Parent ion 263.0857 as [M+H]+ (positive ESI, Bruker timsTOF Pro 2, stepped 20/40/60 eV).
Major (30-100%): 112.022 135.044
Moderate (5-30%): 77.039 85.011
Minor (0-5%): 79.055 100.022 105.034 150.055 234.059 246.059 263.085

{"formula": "C13H14N2O2S", "smiles": "Cc1ncsc1CNCc1cccc2c1OCO2"}
